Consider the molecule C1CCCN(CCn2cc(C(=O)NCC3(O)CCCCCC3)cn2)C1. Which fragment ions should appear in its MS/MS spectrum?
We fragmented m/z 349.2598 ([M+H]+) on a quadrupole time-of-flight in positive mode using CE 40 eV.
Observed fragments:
# TALL (30-100%)
112.1128
# MEDIUM (5-30%)
331.2510
CCS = 201.3
